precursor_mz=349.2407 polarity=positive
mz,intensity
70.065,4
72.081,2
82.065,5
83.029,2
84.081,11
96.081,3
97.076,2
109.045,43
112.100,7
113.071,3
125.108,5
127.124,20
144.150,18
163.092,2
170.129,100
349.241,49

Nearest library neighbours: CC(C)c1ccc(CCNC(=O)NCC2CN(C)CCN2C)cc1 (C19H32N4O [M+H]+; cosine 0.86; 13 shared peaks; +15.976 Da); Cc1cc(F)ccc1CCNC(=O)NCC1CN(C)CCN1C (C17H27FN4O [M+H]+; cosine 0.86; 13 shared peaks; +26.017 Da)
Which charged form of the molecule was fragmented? [M+H]+
So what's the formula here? C19H29FN4O
What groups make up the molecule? tertiary amine, urea, benzene ring, piperazine, aryl fluoride
Candidate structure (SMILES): CN1CCN(C)C(CNC(=O)NC(c2ccc(F)cc2)C2CCC2)C1
Best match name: 1-[cyclobutyl(4-fluorophenyl)methyl]-3-[(1,4-dimethylpiperazin-2-yl)methyl]urea
Which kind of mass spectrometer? Bruker timsTOF Pro 2
Energy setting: stepped 20/40/60 eV
Collision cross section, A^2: 185.9
